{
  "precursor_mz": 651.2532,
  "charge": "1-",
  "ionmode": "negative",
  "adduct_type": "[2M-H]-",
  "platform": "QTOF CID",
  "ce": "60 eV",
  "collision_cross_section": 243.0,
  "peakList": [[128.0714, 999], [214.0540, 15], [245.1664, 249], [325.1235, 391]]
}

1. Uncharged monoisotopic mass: 326.1300
2. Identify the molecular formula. C15H22N2O4S
3. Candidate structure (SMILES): Cc1cc(C)cc(CNS(=O)(=O)N2CCC(C(=O)O)CC2)c1
